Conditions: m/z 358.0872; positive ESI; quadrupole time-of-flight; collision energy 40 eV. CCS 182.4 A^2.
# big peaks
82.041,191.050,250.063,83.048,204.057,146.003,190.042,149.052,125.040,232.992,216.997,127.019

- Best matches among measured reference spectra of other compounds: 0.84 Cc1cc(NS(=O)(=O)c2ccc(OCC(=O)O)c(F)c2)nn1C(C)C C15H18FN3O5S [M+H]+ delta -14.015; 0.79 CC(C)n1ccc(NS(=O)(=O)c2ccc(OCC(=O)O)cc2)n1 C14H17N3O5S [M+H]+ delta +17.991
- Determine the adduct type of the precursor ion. [M+H]+
- Formula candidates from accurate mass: C14H16FN3O5S (+1.3 ppm), C12H21FNO6PS (-3.4 ppm), C13H21ClFNO5S (-3.9 ppm), C11H18Cl2FN5O3 (+8.0 ppm), C8H14F3N9S2 (+9.4 ppm); 114 CHNOPSFCl formulas within 10 ppm
- Which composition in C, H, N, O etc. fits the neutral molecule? C14H16FN3O5S
- Precursor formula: C14H17FN3O5S+
- Precursor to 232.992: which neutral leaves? C6H11N3
- In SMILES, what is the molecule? CC(C)n1ccc(NS(=O)(=O)c2ccc(OCC(=O)O)c(F)c2)n1
